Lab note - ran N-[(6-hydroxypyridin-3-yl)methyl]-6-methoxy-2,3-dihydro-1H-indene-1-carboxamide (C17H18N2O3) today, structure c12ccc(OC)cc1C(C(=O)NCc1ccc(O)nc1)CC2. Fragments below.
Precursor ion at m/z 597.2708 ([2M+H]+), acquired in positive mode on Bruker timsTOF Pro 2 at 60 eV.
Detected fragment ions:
mz: [108.0438, 147.0831, 192.1043, 197.1087, 299.1387]
intensity: [100, 21, 10, 4, 49]
CCS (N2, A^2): 226.1
